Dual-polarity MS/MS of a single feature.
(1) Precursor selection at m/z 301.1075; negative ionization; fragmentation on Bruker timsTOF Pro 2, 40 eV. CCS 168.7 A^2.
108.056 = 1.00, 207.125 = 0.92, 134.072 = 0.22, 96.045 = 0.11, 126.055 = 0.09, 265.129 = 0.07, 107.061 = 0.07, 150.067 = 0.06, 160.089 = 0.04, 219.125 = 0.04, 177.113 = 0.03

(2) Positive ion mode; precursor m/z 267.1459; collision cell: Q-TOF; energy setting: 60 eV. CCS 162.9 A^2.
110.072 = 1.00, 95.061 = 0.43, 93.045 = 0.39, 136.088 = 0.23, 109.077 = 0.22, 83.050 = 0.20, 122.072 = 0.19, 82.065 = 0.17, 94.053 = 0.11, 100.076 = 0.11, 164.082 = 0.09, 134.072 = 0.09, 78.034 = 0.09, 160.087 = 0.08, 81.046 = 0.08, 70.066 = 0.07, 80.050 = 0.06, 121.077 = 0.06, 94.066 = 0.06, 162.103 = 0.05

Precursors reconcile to 266.1381 from 301.1075 as [M+Cl]-, 266.1386 from 267.1459 as [M+H]+.
What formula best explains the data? C12H18N4O3. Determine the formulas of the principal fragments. from the [M+H]+ precursor, 136.088 C7H10N3+; 110.072 C5H8N3+; 109.077 C6H9N2+; 95.061 C5H7N2+; 93.045 C5H5N2+. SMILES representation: Cc1nccc(NC2COCCC2NC(=O)CO)n1.
